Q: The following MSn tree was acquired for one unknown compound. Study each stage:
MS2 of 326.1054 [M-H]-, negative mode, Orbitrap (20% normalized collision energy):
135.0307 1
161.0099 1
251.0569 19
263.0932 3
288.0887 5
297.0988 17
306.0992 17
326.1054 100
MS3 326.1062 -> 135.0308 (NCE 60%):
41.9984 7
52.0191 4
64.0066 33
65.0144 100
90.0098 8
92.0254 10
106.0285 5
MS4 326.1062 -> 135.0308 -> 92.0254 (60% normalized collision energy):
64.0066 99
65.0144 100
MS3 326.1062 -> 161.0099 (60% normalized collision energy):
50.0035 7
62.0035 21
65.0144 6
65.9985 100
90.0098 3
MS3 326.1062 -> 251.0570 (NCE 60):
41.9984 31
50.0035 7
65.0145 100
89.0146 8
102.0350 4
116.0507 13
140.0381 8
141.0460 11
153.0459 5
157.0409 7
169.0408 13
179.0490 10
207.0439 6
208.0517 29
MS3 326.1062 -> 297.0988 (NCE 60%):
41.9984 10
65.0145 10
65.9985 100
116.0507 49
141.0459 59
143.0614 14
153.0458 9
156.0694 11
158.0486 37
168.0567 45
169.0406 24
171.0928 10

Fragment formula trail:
C16H13FN5O2- -(C11H10FNO)-> C5H3N4O- -(CHNO)-> C4H2N3-
C16H13FN5O2- -(C10H12FN)-> C6HN4O2-
C16H13FN5O2- -(C3H6FN)-> C13H7N4O2-
1. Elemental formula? C16H14FN5O2
2. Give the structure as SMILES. O=C(c1[nH]nc2c(=O)[nH]cnc12)N(Cc1ccccc1F)C1CC1
3. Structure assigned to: N-cyclopropyl-N-[(2-fluorophenyl)methyl]-7-oxo-1H,6H,7H-pyrazolo[4,3-d]pyrimidine-3-carboxamide
